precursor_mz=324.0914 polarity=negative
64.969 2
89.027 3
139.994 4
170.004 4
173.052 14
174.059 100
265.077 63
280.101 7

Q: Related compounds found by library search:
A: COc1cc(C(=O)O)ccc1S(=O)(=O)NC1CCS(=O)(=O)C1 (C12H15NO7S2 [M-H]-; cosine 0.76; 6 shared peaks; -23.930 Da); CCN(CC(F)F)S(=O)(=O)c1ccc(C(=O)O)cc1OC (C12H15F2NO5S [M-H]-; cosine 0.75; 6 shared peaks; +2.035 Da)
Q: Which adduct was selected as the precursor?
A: [M-H]-
Q: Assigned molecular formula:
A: C15H19NO5S
Q: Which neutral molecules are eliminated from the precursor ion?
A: CO2 (carbon dioxide) to 280.101
Q: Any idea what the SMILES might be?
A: COc1cc(C(=O)O)ccc1S(=O)(=O)NC1CCCC2CC21
Q: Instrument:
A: Bruker timsTOF Pro 2
Q: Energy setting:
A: 40 eV
Q: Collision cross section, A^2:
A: 190.9
